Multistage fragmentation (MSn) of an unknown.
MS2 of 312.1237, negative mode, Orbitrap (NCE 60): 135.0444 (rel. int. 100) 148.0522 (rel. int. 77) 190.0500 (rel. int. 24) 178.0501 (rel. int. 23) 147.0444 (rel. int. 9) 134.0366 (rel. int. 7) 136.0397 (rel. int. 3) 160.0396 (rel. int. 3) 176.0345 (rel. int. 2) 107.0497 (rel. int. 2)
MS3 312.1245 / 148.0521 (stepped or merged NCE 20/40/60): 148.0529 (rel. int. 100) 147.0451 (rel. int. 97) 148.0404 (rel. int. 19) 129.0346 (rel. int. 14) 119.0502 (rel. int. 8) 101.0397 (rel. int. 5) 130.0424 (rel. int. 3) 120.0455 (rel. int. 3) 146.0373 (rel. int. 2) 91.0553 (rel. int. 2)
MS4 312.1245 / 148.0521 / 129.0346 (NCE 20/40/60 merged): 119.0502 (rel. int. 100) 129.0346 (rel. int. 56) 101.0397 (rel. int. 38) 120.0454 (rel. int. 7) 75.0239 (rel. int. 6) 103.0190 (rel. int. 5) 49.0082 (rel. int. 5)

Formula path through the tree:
C18H18NO4-, minus C9H10NO2 gives C9H8O2-, minus H3O gives C9H5O-
- Ion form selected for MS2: [M-H]-
- Elemental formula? C18H19NO4
- How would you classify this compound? Benzenoids > Phenols
- Identify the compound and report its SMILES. COc1ccc(CCNC(=O)C=Cc2ccc(O)c(O)c2)cc1
- Structure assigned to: N-Caffeoyl O-methyltyramine
